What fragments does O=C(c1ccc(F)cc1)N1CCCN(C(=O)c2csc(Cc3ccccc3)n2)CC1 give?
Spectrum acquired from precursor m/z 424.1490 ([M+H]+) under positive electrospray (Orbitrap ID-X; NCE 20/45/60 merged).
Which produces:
Big peaks, > 30 %: m/z 123.024 [C7H4FO+]
Mid-size peaks, 5–30 %: m/z 220.043, 424.149 [C23H23FN3O2S+], 113.039, 134.018
Small peaks, ≤ 5 %: m/z 91.054 [C7H7+], 256.090 [C14H14N3S+]
